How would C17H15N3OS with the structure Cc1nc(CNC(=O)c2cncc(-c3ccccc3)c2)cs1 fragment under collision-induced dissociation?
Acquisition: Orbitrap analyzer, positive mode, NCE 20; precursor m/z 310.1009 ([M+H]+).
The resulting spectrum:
[
112.021, 1.00
130.032, 0.17
182.060, 0.22
292.091, 0.02
310.101, 0.46
]
